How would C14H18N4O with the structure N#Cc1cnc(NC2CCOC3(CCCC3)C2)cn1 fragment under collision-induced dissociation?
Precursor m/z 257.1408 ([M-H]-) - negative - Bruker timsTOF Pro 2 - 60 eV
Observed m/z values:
> 30 %: m/z 119.038 [C5H3N4-] / 118.041 [C6H4N3-]
5–30 %: m/z 145.052 [C7H5N4-] / 117.021 [C5HN4-] / 92.026 [C4H2N3-] / 90.010 [C4N3-] / 65.015
≤ 5 %: m/z 91.031 [C5H3N2-] / 64.008
Ion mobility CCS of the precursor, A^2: 164.4
